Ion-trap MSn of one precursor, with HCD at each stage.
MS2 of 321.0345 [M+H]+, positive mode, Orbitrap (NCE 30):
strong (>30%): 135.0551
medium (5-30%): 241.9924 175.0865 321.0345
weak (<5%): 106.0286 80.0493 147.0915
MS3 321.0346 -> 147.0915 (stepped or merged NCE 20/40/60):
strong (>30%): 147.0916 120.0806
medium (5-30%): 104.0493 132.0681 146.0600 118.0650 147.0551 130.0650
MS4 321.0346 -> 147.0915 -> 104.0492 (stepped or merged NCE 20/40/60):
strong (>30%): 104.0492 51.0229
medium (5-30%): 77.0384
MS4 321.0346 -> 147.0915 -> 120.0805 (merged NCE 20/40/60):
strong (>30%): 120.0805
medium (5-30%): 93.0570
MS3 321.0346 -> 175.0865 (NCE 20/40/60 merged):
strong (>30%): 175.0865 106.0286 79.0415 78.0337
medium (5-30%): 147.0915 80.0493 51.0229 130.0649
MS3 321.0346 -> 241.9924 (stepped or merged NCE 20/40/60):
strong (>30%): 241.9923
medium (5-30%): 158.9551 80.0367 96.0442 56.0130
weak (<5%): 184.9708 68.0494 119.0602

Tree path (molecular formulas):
C13H14BrN4O+ -(C4H3BrN2O)-> C9H11N2+ -(C2H5N)-> C7H6N+
C13H14BrN4O+ -(C4H3BrN2O)-> C9H11N2+ -(CHN)-> C8H10N+
C13H14BrN4O+ -(C3H3BrN2)-> C10H11N2O+
C13H14BrN4O+ -(C5H5N)-> C8H9BrN3O+
formula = C13H13BrN4O
smiles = O=C(c1ccncc1)N1CC(Cn2cc(Br)cn2)C1
